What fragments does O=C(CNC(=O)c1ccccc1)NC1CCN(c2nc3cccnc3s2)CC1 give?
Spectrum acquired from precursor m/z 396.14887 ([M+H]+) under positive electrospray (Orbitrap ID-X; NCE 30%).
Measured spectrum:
+++, >30%:
105.03355 [C7H5O+]	218.07513 [C11H12N3S+]	235.10162 [C11H15N4S+]
++, 5-30%:
134.06021 [C8H8NO+]	162.05525 [C9H8NO2+]	164.02803 [C7H6N3S+]	396.14999 [C20H22N5O2S+]
+, <5%:
245.08592 [C12H13N4S+]
